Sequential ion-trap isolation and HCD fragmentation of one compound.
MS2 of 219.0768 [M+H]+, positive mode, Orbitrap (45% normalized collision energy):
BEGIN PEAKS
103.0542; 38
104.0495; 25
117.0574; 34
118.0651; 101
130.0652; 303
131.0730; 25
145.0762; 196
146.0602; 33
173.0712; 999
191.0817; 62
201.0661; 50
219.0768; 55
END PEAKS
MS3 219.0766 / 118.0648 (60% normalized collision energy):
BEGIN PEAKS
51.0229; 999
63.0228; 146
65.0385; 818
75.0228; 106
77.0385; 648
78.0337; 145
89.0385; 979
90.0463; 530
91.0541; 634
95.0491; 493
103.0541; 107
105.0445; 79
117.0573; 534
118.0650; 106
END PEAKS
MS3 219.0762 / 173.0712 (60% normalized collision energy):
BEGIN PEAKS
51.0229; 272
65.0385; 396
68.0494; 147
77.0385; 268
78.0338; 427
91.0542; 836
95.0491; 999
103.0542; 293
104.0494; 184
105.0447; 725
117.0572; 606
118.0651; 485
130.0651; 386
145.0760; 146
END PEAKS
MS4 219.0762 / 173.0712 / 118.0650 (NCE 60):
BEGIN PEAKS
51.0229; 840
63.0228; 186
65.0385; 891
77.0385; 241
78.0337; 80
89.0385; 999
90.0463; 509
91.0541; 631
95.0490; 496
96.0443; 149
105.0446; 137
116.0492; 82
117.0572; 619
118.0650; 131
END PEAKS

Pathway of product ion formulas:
C11H11N2O3+, minus CH2O2 gives C10H9N2O+, minus C2HNO gives C8H8N+
formula	C11H10N2O3
smiles	c1(C)c[nH]c(=O)n1-c1cccc(C(=O)O)c1
name	3-(5-methyl-2-oxo-2,3-dihydro-1H-imidazol-1-yl)benzoic acid
